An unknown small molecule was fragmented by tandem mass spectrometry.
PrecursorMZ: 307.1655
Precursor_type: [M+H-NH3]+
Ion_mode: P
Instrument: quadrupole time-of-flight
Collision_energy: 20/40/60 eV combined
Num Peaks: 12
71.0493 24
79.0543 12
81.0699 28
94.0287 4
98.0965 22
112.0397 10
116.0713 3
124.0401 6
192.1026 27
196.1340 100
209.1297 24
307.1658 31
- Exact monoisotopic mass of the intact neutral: 323.1845
- Identify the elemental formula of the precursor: C16H23N2O4+
- Major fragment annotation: 209.1297 C11H17N2O2+; 196.1340 C11H18NO2+; 192.1026 C11H14NO2+; 81.0699 C6H9+; 71.0493 C4H7O+
- State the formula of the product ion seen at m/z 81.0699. C6H9+
- Lost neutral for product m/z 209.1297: C5H6O2
- Give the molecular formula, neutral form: C16H25N3O4
- rdbe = 6
- Structural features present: amide
- Identify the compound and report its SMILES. NC(=O)C1CC1C(=O)NCCC1(CNC(=O)C2CCCO2)CC1
